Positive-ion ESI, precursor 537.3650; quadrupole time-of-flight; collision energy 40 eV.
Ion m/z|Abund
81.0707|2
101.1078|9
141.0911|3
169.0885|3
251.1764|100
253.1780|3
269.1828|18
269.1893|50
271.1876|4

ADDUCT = [2M+H]+
FORMULA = C14H24N2O3
FRAGMENTS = 251.1764 C14H23N2O2+; 141.0911 C8H13O2+; 101.1078 C5H13N2+
SMILES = C(=O)(O)CC1(CC(=O)N2CCN(C)CC2)CCCC1
